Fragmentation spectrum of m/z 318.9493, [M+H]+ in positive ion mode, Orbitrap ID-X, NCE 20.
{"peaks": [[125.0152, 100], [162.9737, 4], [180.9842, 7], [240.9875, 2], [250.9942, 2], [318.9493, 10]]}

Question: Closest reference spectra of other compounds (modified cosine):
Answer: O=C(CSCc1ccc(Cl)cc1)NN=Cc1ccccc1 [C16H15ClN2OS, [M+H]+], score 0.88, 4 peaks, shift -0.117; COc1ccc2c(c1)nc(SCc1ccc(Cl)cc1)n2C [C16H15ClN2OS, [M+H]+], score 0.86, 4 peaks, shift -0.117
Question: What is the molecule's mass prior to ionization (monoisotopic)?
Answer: 317.9421
Question: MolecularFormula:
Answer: C10H8ClIN2
Question: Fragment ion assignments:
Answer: 125.0152 C7H6Cl+
Question: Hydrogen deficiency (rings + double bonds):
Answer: 7
Question: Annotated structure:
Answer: c1cccc(Cl)c1Cn1cc(I)cn1
